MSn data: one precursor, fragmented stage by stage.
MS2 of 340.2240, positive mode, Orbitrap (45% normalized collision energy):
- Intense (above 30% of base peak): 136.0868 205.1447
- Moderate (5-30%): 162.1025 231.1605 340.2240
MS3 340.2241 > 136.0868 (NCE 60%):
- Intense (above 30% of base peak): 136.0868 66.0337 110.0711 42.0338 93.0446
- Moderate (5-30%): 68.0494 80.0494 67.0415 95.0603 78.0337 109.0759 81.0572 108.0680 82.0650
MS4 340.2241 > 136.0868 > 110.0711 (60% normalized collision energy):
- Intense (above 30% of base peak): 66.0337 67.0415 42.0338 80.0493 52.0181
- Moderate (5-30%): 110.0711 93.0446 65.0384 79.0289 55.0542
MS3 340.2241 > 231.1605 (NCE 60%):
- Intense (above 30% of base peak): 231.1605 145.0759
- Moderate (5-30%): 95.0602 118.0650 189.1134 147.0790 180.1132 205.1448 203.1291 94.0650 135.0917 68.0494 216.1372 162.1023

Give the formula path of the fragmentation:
C18H26N7+ -(C11H16N4)-> C7H10N3+ -(C2H2)-> C5H8N3+
C18H26N7+ -(C5H7N3)-> C13H19N4+
1. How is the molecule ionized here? [M+H]+
2. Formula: C18H25N7
3. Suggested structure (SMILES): c1(C)ccc(N2CCN(c3nc(C)cc(N4CCCC4)n3)CC2)nn1
4. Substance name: 4-methyl-2-[4-(6-methylpyridazin-3-yl)piperazin-1-yl]-6-(pyrrolidin-1-yl)pyrimidine
